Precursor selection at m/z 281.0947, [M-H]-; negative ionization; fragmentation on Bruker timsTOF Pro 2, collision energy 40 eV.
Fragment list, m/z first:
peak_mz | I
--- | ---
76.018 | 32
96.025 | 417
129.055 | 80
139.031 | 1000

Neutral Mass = 282.1016
Precursor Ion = C13H14FN2O4-
Fragments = 139.031 C6H4FN2O-; 129.055 C6H9O3-; 96.025 C5H3FN-; 76.018 C5H2N-
Formula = C13H15FN2O4
Rdbe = 7
Groups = carboxylic acid, amide, pyridine, aryl fluoride
Smiles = O=C(NCC1(C(=O)O)CCOCC1)c1cncc(F)c1
